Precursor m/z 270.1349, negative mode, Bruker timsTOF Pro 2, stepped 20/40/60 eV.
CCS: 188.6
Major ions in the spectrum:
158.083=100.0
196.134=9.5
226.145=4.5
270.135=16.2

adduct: [M-H]-
candidate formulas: C13H21NO5 (+0.8 ppm), C10H22FNO6 (-3.5 ppm), C11H18FN5O2 (-8.4 ppm); 13 CHNOPSFCl formulas within 10 ppm
formula: C13H21NO5
smiles: C1CCC(CC(=O)N(CC(=O)O)C2CCOCC2)O1
